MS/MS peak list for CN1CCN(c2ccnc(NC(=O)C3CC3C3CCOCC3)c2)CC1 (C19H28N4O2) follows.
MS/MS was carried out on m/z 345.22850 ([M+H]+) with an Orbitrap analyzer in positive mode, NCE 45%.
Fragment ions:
176.11859 (9) (C10H14N3+)
193.14508 (100) (C10H17N4+)
194.12906 (32)
219.12454 (19) (C11H15N4O+)
247.15584 (5) (C13H19N4O+)
315.21847 (4) (C18H27N4O+)
327.21843 (5) (C19H27N4O+)
345.22885 (22) (C19H29N4O2+)
